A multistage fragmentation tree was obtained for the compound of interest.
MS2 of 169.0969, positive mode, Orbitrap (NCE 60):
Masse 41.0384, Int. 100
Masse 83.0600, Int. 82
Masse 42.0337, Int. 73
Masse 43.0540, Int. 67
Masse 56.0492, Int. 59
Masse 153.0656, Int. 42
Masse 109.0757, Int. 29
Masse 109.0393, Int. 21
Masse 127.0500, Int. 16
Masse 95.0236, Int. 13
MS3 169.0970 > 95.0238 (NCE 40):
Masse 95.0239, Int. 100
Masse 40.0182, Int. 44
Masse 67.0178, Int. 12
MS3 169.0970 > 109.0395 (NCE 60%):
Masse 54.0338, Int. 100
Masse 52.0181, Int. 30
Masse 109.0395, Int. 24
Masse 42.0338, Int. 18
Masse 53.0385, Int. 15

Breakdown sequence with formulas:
C8H13N2O2+ -(C4H10O)-> C4H3N2O+
C8H13N2O2+ -(C3H8O)-> C5H5N2O+
1. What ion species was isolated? [M+H]+
2. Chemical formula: C8H12N2O2
3. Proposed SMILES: CC(C)c1cc(C(=O)O)n(C)n1
